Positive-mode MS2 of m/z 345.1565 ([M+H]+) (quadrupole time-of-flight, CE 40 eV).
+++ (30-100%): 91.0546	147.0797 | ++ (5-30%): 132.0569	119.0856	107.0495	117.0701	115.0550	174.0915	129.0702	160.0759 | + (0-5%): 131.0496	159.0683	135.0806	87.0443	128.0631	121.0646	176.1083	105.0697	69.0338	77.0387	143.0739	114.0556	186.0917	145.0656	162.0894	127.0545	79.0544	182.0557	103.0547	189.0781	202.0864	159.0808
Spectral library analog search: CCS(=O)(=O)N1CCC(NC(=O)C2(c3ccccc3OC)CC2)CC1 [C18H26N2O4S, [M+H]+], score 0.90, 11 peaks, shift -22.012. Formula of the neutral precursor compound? C17H20N4O4. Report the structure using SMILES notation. C1CC1(NC(=O)c1cn(C2COCC2O)nn1)c1ccccc1OC.
